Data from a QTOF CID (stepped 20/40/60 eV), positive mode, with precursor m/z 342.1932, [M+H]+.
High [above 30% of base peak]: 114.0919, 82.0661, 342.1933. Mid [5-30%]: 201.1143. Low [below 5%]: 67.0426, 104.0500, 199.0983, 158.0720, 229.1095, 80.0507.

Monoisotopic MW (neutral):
341.1852
Lost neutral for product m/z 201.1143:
C7H11NO2
Deduce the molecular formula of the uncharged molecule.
C18H23N5O2
Calc. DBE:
10
Top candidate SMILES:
COC1CC(C(=O)N2CCn3c(nnc3-c3ccccc3)C2)N(C)C1
Best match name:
(2S,4S)-4-methoxy-1-methyl-2-{3-phenyl-5H,6H,7H,8H-[1,2,4]triazolo[4,3-a]pyrazine-7-carbonyl}pyrrolidine
